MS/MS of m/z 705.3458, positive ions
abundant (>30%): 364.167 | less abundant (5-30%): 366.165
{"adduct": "[2M+Na]+", "formula": "C16H27N3O3S", "fragments": "364.167 C16H27N3NaO3S+", "rdbe": "5", "instrument": "Bruker timsTOF Pro 2", "collision_energy": "20/40/60 eV combined", "ccs": "261.9"}
